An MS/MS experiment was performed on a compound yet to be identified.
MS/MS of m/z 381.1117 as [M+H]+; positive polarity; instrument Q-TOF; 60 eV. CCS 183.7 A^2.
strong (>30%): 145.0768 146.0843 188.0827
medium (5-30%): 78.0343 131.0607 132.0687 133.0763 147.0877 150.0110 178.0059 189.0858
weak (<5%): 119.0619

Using [M+H]+, the arithmetic 381.1117 - 1.0073 gives 380.1044 Da for M.
Formula: C20H17ClN4O2, +1.1 ppm, RDBE 14 (one of 159 candidates at 10 ppm).
Proposed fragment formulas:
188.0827 C10H10N3O+, loss of C10H8ClNO
146.0843 C9H10N2+, loss of C11H8ClN2O2
145.0768 C9H9N2+, loss of C11H9ClN2O2
133.0763 C8H9N2+, loss of C12H9ClN2O2
132.0687 C8H8N2+, loss of C12H10ClN2O2
The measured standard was 3-(2-chlorophenyl)-5-methyl-N-({2-methylimidazo[1,2-a]pyridin-3-yl}methyl)-1,2-oxazole-4-carboxamide (C20H17ClN4O2), SMILES Cc1nc2ccccn2c1CNC(=O)c1c(-c2ccccc2Cl)noc1C.
